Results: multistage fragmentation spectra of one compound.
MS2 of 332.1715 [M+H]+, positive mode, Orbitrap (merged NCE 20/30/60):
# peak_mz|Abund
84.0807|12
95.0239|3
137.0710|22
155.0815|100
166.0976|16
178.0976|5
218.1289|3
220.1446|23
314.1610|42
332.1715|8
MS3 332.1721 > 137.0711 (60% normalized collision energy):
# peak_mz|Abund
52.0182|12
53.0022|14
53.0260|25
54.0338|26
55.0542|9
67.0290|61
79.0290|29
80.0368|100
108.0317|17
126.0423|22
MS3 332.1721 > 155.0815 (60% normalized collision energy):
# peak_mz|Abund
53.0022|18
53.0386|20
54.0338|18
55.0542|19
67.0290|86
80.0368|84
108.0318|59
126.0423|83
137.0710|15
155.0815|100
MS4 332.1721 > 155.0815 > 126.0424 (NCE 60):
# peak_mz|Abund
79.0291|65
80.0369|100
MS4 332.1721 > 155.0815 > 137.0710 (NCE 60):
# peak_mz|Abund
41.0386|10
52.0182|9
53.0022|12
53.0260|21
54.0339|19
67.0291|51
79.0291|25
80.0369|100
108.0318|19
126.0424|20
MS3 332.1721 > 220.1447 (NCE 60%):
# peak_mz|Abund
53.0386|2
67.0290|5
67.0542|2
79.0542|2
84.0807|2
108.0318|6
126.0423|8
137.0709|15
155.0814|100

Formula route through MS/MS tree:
C16H22N5O3+ -(C9H13N3O2)-> C7H9N2O+
C16H22N5O3+ -(C9H11N3O)-> C7H11N2O2+ -(C2H5)-> C5H6N2O2+
C16H22N5O3+ -(C9H11N3O)-> C7H11N2O2+ -(H2O)-> C7H9N2O+
C16H22N5O3+ -(C4H4N2O2)-> C12H18N3O+
FORMULA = C16H21N5O3
SMILES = C1CN(C(=O)c2cc(CCC)[nH]n2)CCC1n1cc(C(=O)O)cn1
